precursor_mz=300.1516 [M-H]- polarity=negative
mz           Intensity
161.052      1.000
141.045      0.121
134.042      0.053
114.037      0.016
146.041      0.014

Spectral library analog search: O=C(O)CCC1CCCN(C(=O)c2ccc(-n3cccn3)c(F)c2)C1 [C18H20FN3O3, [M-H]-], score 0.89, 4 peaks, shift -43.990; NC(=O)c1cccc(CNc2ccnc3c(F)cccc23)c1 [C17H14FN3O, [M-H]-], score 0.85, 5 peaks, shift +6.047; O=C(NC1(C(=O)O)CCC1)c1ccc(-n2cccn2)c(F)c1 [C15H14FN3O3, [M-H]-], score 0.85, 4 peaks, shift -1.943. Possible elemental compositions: C17H20FN3O (-0.5 ppm), C12H23N5O2S (+5.4 ppm), C16H25ClFNO (-6.6 ppm), C10H25FN3O4P (+7.3 ppm), C11H22F3N3O3 (-8.1 ppm); 21 CHNOPSFCl formulas within 10 ppm. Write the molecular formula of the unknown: C17H20FN3O. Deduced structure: CC(=O)N1CCC(CNc2ccnc3c(F)cccc23)CC1. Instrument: Bruker timsTOF Pro 2. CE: 60 eV. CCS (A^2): 186.7.
